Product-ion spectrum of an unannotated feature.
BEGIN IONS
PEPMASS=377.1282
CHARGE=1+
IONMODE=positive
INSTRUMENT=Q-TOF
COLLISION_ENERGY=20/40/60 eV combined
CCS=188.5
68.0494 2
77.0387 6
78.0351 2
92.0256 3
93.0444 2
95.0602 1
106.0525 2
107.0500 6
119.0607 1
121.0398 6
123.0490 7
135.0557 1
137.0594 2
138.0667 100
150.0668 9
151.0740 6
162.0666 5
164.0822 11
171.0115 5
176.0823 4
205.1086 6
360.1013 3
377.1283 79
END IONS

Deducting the [M+H]+ adduct from the precursor gives 377.1282 - 1.0073 = 376.1209 Da.
Taking C17H20N4O4S from the 128 candidates at 10 ppm (+1.1 ppm error, RDBE 10).
The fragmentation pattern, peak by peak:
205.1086 C10H13N4O+, loss of C7H8O3S
171.0115 C7H7O3S+, loss of C10H14N4O
164.0822 C8H10N3O+, loss of C9H11NO3S
162.0666 C8H8N3O+, loss of C9H13NO3S
150.0668 C7H8N3O+, loss of C10H13NO3S
138.0667 C6H8N3O+, loss of C11H13NO3S
121.0398 C6H5N2O+, loss of C11H16N2O3S
107.0500 C7H7O+, loss of C10H14N4O3S
77.0387 C6H5+, loss of C11H16N4O4S; phenyl
Product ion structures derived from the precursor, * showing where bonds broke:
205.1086 *N1CCN(c2cc(C(N)=O)ccn2)CC1
171.0115 *S(=O)(=O)c1ccc(OC)cc1
138.0667 *N(*)c1cc(C(N)=O)ccn1
121.0398 *c1cc(C(N)=O)ccn1
Final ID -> COc1ccc(S(=O)(=O)N2CCN(c3cc(C(N)=O)ccn3)CC2)cc1 | C17H20N4O4S
